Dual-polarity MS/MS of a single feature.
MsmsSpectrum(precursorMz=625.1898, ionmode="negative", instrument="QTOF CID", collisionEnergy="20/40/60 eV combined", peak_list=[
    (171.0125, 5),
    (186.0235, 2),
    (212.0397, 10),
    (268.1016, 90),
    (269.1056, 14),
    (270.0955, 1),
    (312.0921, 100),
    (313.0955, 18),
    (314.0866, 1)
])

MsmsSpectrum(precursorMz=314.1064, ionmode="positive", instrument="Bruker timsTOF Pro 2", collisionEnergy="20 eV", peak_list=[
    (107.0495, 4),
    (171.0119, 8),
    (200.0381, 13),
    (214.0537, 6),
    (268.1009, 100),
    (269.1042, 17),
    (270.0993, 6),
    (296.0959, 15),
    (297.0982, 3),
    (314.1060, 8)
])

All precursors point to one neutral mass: 313.0985 from 625.1898 as [2M-H]-; 313.0991 from 314.1064 as [M+H]+.
Formula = C14H19NO5S
Fragments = from the [2M-H]- precursor, 312.0921 C14H18NO5S-, 268.1016 C13H18NO3S-, 212.0397 C9H10NO3S-, 171.0125 C7H7O3S-
Smiles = COc1cccc(S(=O)(=O)N2CC(C(=O)O)CCC2C)c1
